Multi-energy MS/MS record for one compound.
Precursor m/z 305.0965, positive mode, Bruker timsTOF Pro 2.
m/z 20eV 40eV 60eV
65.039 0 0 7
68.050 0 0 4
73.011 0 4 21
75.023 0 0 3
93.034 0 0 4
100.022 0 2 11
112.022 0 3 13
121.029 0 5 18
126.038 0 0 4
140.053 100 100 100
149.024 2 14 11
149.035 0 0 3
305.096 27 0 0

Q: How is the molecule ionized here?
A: [M+H]+
Q: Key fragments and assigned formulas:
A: 149.024 C8H5O3+; 140.053 C7H10NS+; 121.029 C7H5O2+; 112.022 C5H6NS+; 100.022 C4H6NS+
Q: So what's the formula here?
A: C15H16N2O3S
Q: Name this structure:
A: 4-{[2-(4-methyl-1,3-thiazol-2-yl)propyl]carbamoyl}benzoic acid
Q: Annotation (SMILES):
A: Cc1csc(C(C)CNC(=O)c2ccc(C(=O)O)cc2)n1
